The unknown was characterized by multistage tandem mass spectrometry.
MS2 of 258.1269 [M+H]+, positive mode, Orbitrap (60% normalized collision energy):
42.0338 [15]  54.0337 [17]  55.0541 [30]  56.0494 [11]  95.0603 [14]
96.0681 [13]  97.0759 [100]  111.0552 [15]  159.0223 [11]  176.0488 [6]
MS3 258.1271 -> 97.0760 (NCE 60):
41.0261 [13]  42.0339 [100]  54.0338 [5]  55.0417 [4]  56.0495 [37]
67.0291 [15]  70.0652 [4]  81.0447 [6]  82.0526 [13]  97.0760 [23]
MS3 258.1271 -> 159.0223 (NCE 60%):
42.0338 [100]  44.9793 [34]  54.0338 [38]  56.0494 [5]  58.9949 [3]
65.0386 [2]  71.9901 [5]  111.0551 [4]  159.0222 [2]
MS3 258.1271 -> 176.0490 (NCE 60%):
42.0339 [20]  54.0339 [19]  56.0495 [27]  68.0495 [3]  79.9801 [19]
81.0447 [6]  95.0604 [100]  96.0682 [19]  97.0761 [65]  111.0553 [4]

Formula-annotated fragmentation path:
C11H20N3O2S+ -(C6H11NO2S)-> C5H9N2+
C11H20N3O2S+ -(C6H13N)-> C5H7N2O2S+
C11H20N3O2S+ -(C6H10)-> C5H10N3O2S+
{"formula": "C11H19N3O2S", "smiles": "Cc1n[nH]c(C)c1S(=O)(=O)NCC1CCCC1"}
